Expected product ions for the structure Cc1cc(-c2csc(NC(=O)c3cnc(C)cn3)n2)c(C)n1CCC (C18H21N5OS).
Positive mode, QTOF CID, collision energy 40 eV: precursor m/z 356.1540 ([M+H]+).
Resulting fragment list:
strong (>30%): 93.0448 [C5H5N2+] 161.1207 193.0674 220.0539 [C10H10N3OS+] 235.1143 262.1014 [C13H16N3OS+] 356.1536 [C18H22N5OS+]
medium (5-30%): 121.0399 [C6H5N2O+] 206.0752 [C10H12N3S+] 207.0827 219.0463 [C10H9N3OS+] 219.0953 [C12H15N2S+] 220.0912 [C11H14N3S+] 234.1063 [C12H16N3S+] 313.0988 [C15H15N5OS+] 314.1058 [C15H16N5OS+]
